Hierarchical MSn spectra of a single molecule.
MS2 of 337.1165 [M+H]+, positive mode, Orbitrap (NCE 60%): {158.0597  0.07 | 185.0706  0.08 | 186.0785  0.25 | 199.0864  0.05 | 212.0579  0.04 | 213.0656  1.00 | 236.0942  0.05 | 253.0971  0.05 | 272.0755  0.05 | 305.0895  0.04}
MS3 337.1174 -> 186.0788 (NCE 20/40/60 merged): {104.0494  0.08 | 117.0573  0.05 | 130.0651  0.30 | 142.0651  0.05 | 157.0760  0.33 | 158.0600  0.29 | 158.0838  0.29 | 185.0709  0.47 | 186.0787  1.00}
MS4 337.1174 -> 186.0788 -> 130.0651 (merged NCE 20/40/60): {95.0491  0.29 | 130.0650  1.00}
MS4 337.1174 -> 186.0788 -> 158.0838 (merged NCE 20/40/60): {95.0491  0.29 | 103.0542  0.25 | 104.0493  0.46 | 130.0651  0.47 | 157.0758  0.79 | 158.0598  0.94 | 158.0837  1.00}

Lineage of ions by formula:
C17H16F3N2O2+ -(C6H6F3O)-> C11H10N2O+ -(CO)-> C10H10N2+
{"formula": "C17H15F3N2O2", "smiles": "c1(NC(=O)C2(C(F)(F)F)CC2)cc(-c2cccnc2)ccc1OC"}
